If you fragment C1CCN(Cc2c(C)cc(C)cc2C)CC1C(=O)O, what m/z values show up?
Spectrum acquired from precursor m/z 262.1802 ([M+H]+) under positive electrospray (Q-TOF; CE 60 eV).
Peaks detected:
77.0396 29 C6H5+
91.0549 67 C7H7+
103.0550 22 C8H7+
105.0708 91 C8H9+
115.0551 46 C9H7+
117.0706 70 C9H9+
118.0780 35 C9H10+
133.1020 100 C10H13+
